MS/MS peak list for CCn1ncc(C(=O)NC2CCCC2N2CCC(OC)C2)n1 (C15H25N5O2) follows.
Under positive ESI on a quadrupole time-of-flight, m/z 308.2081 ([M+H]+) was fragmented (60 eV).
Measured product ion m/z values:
dominant (> 30 %)	96.020 [C3H2N3O+] 124.051 [C5H6N3O+]
intermediate (5–30 %)	69.009
minor (≤ 5 %)	67.054 [C5H7+]
